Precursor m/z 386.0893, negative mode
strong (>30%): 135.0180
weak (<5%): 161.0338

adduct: [M-H]-
candidate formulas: C10H17ClF3N9S (-0.6 ppm), C17H17ClF3N3O2 (+1.1 ppm), C21H14FN5S (+3.1 ppm), C19H18ClN3O4 (-5.2 ppm), C14H15F2N5O6 (-6.4 ppm); 148 CHNOPSFCl formulas within 10 ppm
formula: C17H17ClF3N3O2
fragments: 135.0180 C4H2F3N2-
smiles: O=C(O)c1ccc(CN2CCC(n3ccc(C(F)(F)F)n3)CC2)cc1Cl
name: 2-chloro-4-({4-[3-(trifluoromethyl)-1H-pyrazol-1-yl]piperidin-1-yl}methyl)benzoic acid
instrument: Bruker timsTOF Pro 2
collision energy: 40 eV
ccs: 199.1
